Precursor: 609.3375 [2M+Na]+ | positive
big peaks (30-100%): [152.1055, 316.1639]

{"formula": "C15H23N3O3", "fragments": "316.1639 C15H23N3NaO3+, 152.1055 C7H15NNaO+", "groups": "alcohol; urea; pyridine; pyrrolidine", "smiles": "N1(C(=O)Nc2cccnc2OCC)CCCC1CC(C)O", "instrument": "Bruker timsTOF Pro 2", "collision_energy": "40 eV", "ccs": "243.4"}
